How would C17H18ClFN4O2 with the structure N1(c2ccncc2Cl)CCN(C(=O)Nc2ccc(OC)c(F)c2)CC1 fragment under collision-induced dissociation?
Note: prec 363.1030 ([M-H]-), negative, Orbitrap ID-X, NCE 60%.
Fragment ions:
44.9980:7|91.0297:20 "C5H3N2-"|127.0064:100|152.0149:12 "C7H3FNO2-"|196.0635:7
